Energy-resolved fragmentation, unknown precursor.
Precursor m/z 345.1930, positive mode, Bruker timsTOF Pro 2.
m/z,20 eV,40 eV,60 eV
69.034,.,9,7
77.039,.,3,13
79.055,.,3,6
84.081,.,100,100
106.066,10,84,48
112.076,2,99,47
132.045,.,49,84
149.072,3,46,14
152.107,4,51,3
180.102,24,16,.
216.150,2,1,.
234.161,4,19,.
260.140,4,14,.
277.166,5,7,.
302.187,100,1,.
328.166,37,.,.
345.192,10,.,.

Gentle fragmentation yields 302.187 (C17H24N3O2+) as the main ion, while stronger fragmentation makes 84.081 (C5H10N+) the main ion.
Adduct: [M+H]+
Determine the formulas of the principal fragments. 328.166 C18H22N3O3+; 302.187 C17H24N3O2+; 260.140 C14H18N3O2+; 234.161 C13H20N3O+; 180.102 C10H14NO2+; 152.107 C9H14NO+; 149.072 C8H9N2O+; 132.045 C8H6NO+
What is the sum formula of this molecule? C18H24N4O3
Putative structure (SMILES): NC(=O)Nc1cccc(CNC(=O)C2CCCN(C(=O)C3CC3)C2)c1
